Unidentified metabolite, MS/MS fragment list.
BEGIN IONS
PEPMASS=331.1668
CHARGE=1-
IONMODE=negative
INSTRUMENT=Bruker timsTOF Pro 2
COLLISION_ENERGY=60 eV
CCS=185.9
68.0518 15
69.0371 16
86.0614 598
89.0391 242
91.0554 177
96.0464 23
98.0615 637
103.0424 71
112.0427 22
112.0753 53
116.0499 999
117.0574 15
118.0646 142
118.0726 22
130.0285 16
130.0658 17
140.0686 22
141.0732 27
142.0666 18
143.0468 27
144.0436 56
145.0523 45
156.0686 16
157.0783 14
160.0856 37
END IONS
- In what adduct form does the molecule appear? [M-H]-
- The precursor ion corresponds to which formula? C18H23N2O4-
- Suggest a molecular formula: C18H24N2O4
- Compound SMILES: CCN(CC)C(=O)CCCC(=O)N1Cc2ccc(C(=O)O)cc2C1
